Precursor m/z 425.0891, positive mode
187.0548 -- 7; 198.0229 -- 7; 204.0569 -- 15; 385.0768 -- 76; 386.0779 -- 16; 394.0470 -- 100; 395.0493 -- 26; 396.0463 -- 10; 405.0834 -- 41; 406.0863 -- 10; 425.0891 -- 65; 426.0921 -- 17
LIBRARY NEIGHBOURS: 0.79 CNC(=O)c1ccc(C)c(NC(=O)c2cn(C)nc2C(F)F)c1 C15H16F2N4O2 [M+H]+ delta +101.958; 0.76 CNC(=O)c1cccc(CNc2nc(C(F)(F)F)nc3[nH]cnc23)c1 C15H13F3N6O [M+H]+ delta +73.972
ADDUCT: [M+H]+
CANDIDATE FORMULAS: C18H15F3N4O3S (+0.3 ppm), C15H14ClFN8O4 (+1.8 ppm), C26H17ClN2S (+4.1 ppm), C24H16F3O2P (-5.1 ppm), C16H12F4N8S (-5.5 ppm); 286 CHNOPSFCl formulas within 10 ppm
FORMULA: C18H15F3N4O3S
PRECURSOR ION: C18H16F3N4O3S+
FRAGMENTS: 405.0834 C18H15F2N4O3S+; 394.0470 C17H11F3N3O3S+; 385.0768 C18H14FN4O3S+; 198.0229 C8H8NO3S+
SMILES: CNC(=O)c1ccc(S(=O)(=O)Nc2cnn(-c3ccccc3)c2C(F)(F)F)cc1
INSTRUMENT: Bruker timsTOF Pro 2
COLLISION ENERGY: 20 eV
CCS: 193.3
